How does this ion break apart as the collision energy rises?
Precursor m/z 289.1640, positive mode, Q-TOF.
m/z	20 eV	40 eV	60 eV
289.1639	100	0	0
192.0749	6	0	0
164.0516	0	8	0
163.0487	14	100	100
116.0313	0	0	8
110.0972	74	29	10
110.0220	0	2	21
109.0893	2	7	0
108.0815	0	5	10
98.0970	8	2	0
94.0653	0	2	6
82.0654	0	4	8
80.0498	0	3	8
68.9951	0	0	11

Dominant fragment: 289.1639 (C13H20F3N4+) at low energy, 163.0487 (C6H6F3N2+) at high energy.
Precursor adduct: [M+H]+. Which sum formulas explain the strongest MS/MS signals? 163.0487 C6H6F3N2+, 110.0972 C7H12N+, 108.0815 C7H10N+, 68.9951 CF3+. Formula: C13H19F3N4. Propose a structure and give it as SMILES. Cn1nc(C(F)(F)F)cc1CN1CCC2(CCCN2)C1.
